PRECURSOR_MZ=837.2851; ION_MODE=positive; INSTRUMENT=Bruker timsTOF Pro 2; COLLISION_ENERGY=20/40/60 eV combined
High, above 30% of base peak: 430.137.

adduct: [2M+Na]+
formula: C22H21N3O5
